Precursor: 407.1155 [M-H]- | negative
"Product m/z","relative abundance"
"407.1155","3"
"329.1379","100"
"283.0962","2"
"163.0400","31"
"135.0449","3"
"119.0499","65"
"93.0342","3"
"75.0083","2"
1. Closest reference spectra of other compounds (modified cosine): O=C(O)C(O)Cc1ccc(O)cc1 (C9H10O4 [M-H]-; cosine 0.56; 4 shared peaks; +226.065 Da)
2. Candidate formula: C20H24O7S
3. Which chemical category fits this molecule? Phenylpropanoids and polyketides > Phenylpropanoic acids
4. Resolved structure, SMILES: CCOC(Cc1ccc(OCCc2ccc(OS(C)(=O)=O)cc2)cc1)C(=O)O
5. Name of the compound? Tesaglitazar
6. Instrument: Orbitrap ID-X
7. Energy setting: NCE 15/20/60 merged
